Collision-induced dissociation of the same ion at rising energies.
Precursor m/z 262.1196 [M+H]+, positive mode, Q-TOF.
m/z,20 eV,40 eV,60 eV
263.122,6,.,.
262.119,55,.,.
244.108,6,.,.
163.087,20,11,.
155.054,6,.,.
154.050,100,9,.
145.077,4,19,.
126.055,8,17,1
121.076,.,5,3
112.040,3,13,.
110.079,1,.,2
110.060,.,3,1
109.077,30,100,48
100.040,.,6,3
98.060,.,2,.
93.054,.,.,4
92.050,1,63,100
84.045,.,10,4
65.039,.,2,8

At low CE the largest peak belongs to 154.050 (C7H8NO3+); by high CE, 92.050 (C6H6N+) is largest.
- Determine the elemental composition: C13H15N3O3
- Report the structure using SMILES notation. Cc1cccc(NC(=O)CCN2C(=O)CCC2=O)n1
- Proposed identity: 3-(2,5-dioxopyrrolidin-1-yl)-N-(6-methylpyridin-2-yl)propanamide
